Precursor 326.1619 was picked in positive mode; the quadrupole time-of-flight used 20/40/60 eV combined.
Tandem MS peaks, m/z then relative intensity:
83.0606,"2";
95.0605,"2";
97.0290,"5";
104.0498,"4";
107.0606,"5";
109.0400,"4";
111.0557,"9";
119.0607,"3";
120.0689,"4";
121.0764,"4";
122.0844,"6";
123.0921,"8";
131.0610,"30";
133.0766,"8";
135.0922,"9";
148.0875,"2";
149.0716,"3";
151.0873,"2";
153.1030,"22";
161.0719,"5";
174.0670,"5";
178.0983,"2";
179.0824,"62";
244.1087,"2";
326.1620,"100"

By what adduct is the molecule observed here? [M+H]+
Annotated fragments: 179.0824 C9H11N2O2+; 153.1030 C8H13N2O+; 135.0922 C8H11N2+; 131.0610 C8H7N2+; 111.0557 C5H7N2O+
What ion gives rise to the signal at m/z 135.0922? C8H11N2+
Formula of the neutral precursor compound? C17H19N5O2
Deduced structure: Cn1ccnc1C1OCCC1C(=O)NCc1nc2ccccc2[nH]1
